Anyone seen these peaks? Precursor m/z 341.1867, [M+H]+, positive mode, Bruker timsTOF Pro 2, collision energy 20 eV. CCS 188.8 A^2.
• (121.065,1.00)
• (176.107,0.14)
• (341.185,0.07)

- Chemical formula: C20H24N2O3
- Any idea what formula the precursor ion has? C20H25N2O3+
- Major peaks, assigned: 176.107 C11H14NO+, 121.065 C8H9O+
- Which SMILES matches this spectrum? COc1ccc(CNC(=O)CNc2c(OC)ccc3c2CCC3)cc1
